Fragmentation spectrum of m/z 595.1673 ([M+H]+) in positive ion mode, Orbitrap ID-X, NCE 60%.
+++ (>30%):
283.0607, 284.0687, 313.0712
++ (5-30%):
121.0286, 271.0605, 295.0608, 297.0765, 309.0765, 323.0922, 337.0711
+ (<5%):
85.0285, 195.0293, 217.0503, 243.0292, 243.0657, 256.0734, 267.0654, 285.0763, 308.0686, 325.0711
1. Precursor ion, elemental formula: C27H31O15+
2. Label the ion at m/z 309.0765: C18H13O5+
3. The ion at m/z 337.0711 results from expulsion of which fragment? C8H18O9
4. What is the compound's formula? C27H30O15
5. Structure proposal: O=c1cc(-c2ccc(O)cc2)oc2c(C3OC(CO)C(O)C(O)C3OC3OC(CO)C(O)C(O)C3O)c(O)cc(O)c12
6. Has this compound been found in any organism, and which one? Cannabis sativa, Trollius ledebouri, Adonis aleppica
